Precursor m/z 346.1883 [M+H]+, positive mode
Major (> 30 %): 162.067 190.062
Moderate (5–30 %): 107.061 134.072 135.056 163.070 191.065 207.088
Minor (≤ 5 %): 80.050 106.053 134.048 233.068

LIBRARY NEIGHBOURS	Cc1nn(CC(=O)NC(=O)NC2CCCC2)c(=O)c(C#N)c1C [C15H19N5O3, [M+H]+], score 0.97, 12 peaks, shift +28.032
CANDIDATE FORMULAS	C14H30ClF2N3S (-2.0 ppm), C16H31Cl2F2N (+2.5 ppm), C17H23N5O3 (+2.7 ppm), C9H28ClN9OS (-4.6 ppm), C12H29F2N5S2 (-6.4 ppm); 37 CHNOPSFCl formulas within 10 ppm
FORMULA	C17H23N5O3
SMILES	Cc1nn(CC(=O)NC(=O)NC2CCCCC2C)c(=O)c(C#N)c1C
INSTRUMENT	Bruker timsTOF Pro 2
COLLISION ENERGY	20/40/60 eV combined
CCS	181.1
